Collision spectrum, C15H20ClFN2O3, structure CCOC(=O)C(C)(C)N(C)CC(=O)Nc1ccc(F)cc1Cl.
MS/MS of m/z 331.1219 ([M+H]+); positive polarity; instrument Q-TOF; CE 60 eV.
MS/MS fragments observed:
- 70.0654 | 14.5 C4H8N+
- 72.0810 | 9.2 C4H10N+
- 84.0810 | 100.0 C5H10N+
- 87.0443 | 10.5 C4H7O2+
- 87.0806 | 8.4 C5H11O+
- 94.0653 | 7.9 C6H8N+
- 95.0290 | 4.3 C6H4F+
- 112.0753 | 5.6 C6H10NO+
- 122.0403 | 8.0 C7H5FN+
- 123.0478 | 9.0 C7H6FN+
- 130.1228 | 15.6 C7H16NO+
- 144.0030 | 4.2 C6H4ClFN+
- 148.0556 | 3.8
- 151.0433 | 10.0
- 158.0172 | 31.2 C7H6ClFN+
Collision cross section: 178.7
